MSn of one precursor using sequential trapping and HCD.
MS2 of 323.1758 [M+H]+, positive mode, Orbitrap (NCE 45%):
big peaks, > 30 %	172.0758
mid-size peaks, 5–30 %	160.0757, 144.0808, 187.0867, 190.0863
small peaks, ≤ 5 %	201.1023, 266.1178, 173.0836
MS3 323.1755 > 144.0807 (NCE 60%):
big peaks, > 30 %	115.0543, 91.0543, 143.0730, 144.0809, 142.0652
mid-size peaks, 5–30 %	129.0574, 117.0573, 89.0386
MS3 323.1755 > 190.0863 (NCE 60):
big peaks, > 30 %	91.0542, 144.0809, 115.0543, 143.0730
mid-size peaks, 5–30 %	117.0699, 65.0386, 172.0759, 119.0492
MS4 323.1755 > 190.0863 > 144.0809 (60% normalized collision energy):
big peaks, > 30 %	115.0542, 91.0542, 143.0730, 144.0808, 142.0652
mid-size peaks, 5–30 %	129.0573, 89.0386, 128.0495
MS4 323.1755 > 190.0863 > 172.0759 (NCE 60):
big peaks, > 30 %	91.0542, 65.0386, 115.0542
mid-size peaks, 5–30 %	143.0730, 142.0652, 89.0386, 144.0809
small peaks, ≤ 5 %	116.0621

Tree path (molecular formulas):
C20H23N2O2+ -(C10H13NO2)-> C10H10N+
Q: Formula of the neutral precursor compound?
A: C20H22N2O2
Q: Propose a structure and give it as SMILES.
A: Cc1ccc2[nH]c(CNCCCOc3ccccc3)cc(=O)c2c1
